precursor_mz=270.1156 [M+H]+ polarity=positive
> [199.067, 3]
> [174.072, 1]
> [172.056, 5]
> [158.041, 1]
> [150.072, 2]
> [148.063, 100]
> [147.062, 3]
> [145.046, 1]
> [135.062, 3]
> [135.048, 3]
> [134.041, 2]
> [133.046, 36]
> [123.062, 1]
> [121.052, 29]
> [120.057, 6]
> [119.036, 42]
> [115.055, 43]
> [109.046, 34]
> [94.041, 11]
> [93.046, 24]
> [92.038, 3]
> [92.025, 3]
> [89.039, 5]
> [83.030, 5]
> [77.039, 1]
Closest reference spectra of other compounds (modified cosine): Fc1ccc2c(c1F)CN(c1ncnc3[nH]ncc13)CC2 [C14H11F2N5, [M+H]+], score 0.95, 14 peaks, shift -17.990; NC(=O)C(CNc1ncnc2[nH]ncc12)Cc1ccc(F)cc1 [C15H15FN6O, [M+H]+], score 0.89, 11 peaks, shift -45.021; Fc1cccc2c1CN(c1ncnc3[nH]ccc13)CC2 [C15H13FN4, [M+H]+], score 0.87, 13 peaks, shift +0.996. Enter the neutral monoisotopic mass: 269.1077. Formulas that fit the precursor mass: C13H19NO3S (-0.9 ppm), C14H12FN5 (+2.4 ppm), C10H18ClF2N3O (-8.6 ppm); 17 CHNOPSFCl formulas within 10 ppm. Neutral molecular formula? C14H12FN5. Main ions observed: 148.063 C6H6N5+, 133.046 C9H6F+, 119.036 C5H3N4+, 115.055 C9H7+, 109.046 C7H6F+. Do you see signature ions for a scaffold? 109.046 = fluorobenzyl. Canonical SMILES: Fc1cccc2c1CN(c1ncnc3[nH]ncc13)CC2. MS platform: Bruker timsTOF Pro 2. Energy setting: 60 eV. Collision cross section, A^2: 159.2.
